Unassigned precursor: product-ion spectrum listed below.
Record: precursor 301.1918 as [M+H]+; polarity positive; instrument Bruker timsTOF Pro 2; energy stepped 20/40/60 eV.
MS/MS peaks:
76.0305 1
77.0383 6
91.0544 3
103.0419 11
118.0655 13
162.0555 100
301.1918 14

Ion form [M+H]+; neutral M computed as 301.1918 - 1.0073 = 300.1845.
Formula: C18H24N2O2, +2.5 ppm, RDBE 8 (one of 17 candidates at 10 ppm).
My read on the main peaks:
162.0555 C9H8NO2+, loss of C9H17N
118.0655 C8H8N+, loss of C10H17NO2
103.0419 C7H5N+, loss of C11H20NO2
91.0544 C7H7+, loss of C11H18N2O2; benzyl/tropylium
77.0383 C6H5+, loss of C12H20N2O2; phenyl
Solution: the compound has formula C18H24N2O2 and SMILES Cn1c(=O)oc2cc(CN3CCC4(CCCC4)CC3)ccc21.
